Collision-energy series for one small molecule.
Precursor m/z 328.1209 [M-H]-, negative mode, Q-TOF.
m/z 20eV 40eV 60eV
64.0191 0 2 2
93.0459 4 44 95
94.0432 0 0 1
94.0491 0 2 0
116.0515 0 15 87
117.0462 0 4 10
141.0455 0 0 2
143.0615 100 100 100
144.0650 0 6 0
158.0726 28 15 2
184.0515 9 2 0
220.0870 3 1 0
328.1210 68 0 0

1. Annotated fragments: 158.0726 C9H8N3-; 143.0615 C9H7N2-; 93.0459 C5H5N2-
2. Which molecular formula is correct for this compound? C19H15N5O
3. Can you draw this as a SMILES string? Cc1c(C(=O)Nc2cnc3ccccc3c2)cnn1-c1ccccn1
